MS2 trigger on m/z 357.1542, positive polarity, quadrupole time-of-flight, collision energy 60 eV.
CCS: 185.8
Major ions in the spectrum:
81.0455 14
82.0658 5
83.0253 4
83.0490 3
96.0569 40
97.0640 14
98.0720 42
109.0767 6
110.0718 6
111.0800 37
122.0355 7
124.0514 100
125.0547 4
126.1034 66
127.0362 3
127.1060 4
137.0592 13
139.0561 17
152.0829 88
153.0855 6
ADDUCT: [M+H]+
FORMULA: C16H19F3N4O2
SMILES: CCc1cc(NC(=O)NC(c2ccc(OC)c(F)c2)C(F)F)n(C)n1
